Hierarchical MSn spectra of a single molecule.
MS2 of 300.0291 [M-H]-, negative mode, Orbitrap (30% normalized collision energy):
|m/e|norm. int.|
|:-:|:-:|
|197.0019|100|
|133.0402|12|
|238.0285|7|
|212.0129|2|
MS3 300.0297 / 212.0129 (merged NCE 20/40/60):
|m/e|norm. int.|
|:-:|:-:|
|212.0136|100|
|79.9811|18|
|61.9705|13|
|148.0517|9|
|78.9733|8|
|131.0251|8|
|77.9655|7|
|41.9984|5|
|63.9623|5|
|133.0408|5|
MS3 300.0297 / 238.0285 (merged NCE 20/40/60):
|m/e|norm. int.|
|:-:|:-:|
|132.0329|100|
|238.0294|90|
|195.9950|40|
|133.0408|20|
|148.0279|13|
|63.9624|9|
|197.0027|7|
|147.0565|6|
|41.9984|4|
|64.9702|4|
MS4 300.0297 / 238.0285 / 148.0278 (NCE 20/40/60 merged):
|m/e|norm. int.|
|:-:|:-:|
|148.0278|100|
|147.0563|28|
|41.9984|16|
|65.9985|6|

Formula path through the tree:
C10H10N3O6S-, minus C3H4O3 gives C7H6N3O3S-
C10H10N3O6S-, minus CH2O3 gives C9H8N3O3S-
Q: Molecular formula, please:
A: C10H11N3O6S
Q: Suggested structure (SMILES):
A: O=C(O)C(CO)NS(=O)(=O)c1ccc2[nH]c(=O)[nH]c2c1
